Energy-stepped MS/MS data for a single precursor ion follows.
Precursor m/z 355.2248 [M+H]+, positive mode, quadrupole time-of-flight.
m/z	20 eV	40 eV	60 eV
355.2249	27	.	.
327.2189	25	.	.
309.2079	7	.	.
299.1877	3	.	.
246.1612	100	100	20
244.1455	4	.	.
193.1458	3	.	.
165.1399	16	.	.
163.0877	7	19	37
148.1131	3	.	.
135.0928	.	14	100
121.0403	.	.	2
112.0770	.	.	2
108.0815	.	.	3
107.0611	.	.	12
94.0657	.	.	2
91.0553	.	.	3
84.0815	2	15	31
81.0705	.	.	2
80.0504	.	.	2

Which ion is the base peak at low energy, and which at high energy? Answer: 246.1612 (C14H20N3O+) and 135.0928 (C8H11N2+), respectively.
Q: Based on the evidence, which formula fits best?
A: C19H26N6O
Q: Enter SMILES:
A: O=C(Cc1n[nH]c2c1CCCC2)N1CCCC1Cn1cc(C2CC2)nn1
